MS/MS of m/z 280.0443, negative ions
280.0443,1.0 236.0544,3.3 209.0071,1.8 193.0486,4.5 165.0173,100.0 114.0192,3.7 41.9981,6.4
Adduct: [M-H]-
Formula: C13H12FNO3S
Fragments: 165.0173 C9H6FS-, 114.0192 C4H4NO3-, 41.9981 CNO-
Groups: carboxylic acid, amide, benzene ring, thiophene, aryl fluoride
Smiles: Cc1c(C(=O)NC(C)C(=O)O)sc2ccc(F)cc12
Instrument: Orbitrap ID-X
Collision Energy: NCE 30%
